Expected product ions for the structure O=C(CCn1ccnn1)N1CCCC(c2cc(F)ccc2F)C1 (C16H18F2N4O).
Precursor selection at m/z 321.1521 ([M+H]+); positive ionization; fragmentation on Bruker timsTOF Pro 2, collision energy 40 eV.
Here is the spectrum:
tall [>30%]: [127.036 [C7H5F2+], 153.052 [C9H7F2+], 252.120 [C14H16F2NO+]]
medium [5-30%]: [179.067 [C11H9F2+], 181.083 [C11H11F2+], 196.094 [C11H12F2N+], 224.089 [C12H12F2NO+], 224.126 [C13H16F2N+]]
short [<5%]: [141.052 [C8H7F2+], 181.046 [C10H7F2O+]]
CCS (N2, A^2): 171.6
